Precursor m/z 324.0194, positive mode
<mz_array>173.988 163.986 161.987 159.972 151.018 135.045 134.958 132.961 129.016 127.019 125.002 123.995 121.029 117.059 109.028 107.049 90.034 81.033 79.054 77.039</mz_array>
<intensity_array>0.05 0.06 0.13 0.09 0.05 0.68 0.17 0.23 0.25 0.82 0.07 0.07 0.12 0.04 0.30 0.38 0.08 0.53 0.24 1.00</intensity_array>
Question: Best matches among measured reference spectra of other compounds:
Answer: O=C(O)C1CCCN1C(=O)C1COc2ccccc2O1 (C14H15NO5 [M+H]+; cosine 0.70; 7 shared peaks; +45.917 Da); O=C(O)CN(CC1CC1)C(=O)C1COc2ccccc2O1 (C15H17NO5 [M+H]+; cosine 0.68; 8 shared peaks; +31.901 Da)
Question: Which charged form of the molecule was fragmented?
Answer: [M+H]+
Question: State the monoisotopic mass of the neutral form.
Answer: 323.0116
Question: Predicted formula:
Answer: C15H11Cl2NO3
Question: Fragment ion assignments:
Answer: 135.045 C8H7O2+; 127.019 C9H3O+; 77.039 C6H5+
Question: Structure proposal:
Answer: O=C(Nc1cccc(Cl)c1Cl)C1COc2ccccc2O1
Question: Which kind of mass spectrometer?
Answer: Bruker timsTOF Pro 2
Question: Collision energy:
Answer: 60 eV
Question: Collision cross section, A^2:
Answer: 166.4
